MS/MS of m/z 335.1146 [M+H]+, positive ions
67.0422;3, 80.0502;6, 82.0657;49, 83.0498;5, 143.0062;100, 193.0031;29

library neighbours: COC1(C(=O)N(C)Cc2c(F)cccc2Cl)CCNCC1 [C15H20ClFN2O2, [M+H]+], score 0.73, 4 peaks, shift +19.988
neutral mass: 334.1060
candidate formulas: C15H23FO3S2 (+0.2 ppm), C15H18ClF3N2O (+4.0 ppm), C23H14N2O (-9.8 ppm); 78 CHNOPSFCl formulas within 10 ppm
formula: C15H18ClF3N2O
precursor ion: C15H19ClF3N2O+
smiles: O=C(CC1CCNCC1)NC(c1ccc(Cl)cc1)C(F)(F)F
instrument: Bruker timsTOF Pro 2
collision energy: 60 eV
ccs: 179.5
